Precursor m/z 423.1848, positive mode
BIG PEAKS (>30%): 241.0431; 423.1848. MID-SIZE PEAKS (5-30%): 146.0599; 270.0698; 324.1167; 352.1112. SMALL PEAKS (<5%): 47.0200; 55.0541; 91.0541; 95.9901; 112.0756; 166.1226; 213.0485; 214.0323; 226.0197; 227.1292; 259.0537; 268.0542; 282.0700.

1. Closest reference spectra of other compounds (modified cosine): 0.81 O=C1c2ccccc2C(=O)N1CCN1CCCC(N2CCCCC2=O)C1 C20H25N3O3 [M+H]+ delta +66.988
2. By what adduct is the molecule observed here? [M+H]+
3. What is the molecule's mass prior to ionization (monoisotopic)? 422.1776
4. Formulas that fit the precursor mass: C19H31FO7S (+0.2 ppm), C23H26N4O2S (-0.3 ppm), C21H20F2N8 (-0.9 ppm), C14H25F2N8O3P (+4.7 ppm); 81 CHNOPSFCl formulas within 5 ppm
5. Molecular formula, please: C23H26N4O2S
6. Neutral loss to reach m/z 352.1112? C4H9N
7. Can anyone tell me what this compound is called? N-(CYCLOPROPYLMETHYL)-1-[3-(4-METHYLPHENYL)-4-OXO-3H,4H-THIENO[3,2-D]PYRIMIDIN-2-YL]PIPERIDINE-4-CARBOXAMIDE
8. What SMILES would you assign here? Cc1ccc(-n2c(N3CCC(C(=O)NCC4CC4)CC3)nc3ccsc3c2=O)cc1
9. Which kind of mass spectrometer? Orbitrap ID-X
10. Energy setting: NCE 20/45/60 merged
